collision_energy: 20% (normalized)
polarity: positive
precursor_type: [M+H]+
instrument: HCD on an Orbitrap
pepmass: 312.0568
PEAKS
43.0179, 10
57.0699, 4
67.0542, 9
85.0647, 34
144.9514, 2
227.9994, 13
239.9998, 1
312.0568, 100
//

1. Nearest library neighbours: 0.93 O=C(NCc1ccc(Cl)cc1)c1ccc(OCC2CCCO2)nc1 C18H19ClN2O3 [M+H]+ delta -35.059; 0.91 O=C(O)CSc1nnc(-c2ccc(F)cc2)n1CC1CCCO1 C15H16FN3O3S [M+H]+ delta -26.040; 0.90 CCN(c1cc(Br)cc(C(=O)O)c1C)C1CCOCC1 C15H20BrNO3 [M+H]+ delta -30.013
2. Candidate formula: C13H14ClN3O2S
3. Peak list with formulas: 227.9994 C8H7ClN3OS+; 85.0647 C5H9O+; 43.0179 C2H3O+
4. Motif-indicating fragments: 57.0699 = butyl cation
5. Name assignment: 5-chloro-N-{1-[(oxolan-2-yl)methyl]-1H-pyrazol-4-yl}thiophene-2-carboxamide
6. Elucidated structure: O=C(Nc1cnn(CC2CCCO2)c1)c1ccc(Cl)s1
